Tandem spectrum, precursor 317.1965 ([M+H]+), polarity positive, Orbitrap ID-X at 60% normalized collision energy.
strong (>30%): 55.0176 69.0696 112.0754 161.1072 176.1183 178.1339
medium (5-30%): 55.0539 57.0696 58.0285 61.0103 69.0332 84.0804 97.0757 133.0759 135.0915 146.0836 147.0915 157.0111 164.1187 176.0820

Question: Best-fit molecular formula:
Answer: C17H24N4O2
Question: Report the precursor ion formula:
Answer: C17H25N4O2+
Question: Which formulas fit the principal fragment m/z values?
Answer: 178.1339 C10H16N3+; 176.1183 C10H14N3+; 161.1072 C10H13N2+; 147.0915 C9H11N2+; 112.0754 C6H10NO+; 84.0804 C5H10N+; 69.0696 C5H9+; 55.0176 C3H3O+
Question: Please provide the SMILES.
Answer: Cc1ccnc(C2CCN(C(=O)C3(C)CCC(=O)NC3)CC2)n1
